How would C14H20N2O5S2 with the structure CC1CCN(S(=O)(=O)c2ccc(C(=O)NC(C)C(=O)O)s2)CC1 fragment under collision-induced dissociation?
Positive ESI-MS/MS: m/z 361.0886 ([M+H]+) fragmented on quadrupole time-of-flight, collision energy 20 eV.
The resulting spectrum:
98.097 [13] [C6H12N+]; 99.104 [7] [C6H13N+]; 208.080 [3]; 261.985 [7] [C8H8NO5S2+]; 272.041 [100] [C11H14NO3S2+];
274.039 [12]; 315.083 [4] [C13H19N2O3S2+]; 361.089 [55] [C14H21N2O5S2+]
